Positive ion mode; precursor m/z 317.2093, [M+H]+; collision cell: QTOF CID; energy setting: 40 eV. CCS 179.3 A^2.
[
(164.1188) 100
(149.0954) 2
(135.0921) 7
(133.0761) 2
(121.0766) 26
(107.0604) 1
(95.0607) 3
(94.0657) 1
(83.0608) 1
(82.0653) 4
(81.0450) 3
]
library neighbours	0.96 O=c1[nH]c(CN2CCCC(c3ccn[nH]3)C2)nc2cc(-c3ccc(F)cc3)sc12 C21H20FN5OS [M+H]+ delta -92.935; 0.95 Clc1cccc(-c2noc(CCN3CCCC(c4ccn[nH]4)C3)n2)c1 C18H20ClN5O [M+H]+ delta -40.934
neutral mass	316.2012
candidate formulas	C16H24N6O (+2.7 ppm), C20H28O3 (-5.8 ppm), C11H24F4N6 (+6.8 ppm), C15H28N2O5 (+7.0 ppm), C13H28N6OS (-7.9 ppm); 17 CHNOPSFCl formulas within 10 ppm
formula	C16H24N6O
groups	amide; tertiary amine; piperidine; pyrazole
smiles	n1c(C)c(NC(=O)CN2CCCC(c3ccn[nH]3)C2)c(C)n1C
